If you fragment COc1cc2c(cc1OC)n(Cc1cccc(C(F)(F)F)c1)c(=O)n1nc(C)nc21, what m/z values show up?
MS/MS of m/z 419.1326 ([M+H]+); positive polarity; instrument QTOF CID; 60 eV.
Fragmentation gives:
109.046 (26), 119.030 (4), 139.036 (4), 159.042 (100), 189.077 (5), 199.062 (2), 217.073 (21), 245.068 (11), 259.083 (4)
